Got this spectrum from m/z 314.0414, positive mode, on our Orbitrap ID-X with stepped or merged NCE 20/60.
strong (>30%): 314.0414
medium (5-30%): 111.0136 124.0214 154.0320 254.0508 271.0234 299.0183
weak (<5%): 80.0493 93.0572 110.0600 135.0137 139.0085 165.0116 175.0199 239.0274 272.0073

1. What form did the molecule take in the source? [M+H]+
2. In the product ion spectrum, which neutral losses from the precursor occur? CH3 (a methyl radical) to 299.0183
3. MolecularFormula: C15H11N3OS2
4. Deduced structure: c1ccc2sc(Nc3nc4ccc(OC)cc4s3)nc2c1
